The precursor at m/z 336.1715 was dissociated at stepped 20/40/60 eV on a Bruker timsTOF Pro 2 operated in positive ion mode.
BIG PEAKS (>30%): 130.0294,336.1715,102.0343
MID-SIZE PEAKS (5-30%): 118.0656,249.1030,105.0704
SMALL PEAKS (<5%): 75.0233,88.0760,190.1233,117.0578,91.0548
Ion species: [M+H]+
Formula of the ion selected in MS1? C20H22N3O2+
Deduce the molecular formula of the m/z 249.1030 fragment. C16H13N2O+
What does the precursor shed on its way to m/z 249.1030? C4H9NO
Formula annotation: C20H21N3O2
Functional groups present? amide, alcohol, tertiary amine, nitrile, benzene ring, pyrrolidine
Best-matching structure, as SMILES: N#Cc1ccc(C(=O)NCc2ccccc2CN2CCC(O)C2)cc1
